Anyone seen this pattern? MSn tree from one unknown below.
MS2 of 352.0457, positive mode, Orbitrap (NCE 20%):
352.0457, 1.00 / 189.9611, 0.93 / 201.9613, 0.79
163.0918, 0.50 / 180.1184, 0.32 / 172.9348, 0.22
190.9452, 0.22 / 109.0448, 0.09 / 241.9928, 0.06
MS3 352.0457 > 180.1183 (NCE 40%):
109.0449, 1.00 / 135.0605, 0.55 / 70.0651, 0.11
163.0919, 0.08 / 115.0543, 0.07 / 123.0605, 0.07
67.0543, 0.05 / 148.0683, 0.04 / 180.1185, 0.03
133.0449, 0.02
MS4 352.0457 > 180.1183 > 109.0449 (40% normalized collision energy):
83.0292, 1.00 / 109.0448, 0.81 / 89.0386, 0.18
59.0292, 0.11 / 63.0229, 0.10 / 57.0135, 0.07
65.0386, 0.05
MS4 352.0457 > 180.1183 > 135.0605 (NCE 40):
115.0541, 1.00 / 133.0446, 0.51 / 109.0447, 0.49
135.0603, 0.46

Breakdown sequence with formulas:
C15H16BrFN3O+ -(C4HBrN2O)-> C11H15FN+ -(C4H9N)-> C7H6F+
C15H16BrFN3O+ -(C4HBrN2O)-> C11H15FN+ -(C2H7N)-> C9H8F+
ADDUCT: [M+H]+
FORMULA: C15H15BrFN3O
SMILES: c1(Br)cn[nH]c1C(=O)N1CCCC1Cc1cccc(F)c1
